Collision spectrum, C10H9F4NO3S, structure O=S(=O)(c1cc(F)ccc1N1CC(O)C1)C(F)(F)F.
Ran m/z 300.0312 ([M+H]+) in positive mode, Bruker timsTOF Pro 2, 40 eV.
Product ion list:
123.048  100 [C7H6FN+] | 122.041  91 | 256.005  23 [C8H6F4NO2S+] | 148.056  8 | 96.038  5
111.048  3 [C6H6FN+]
CCS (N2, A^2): 151.8
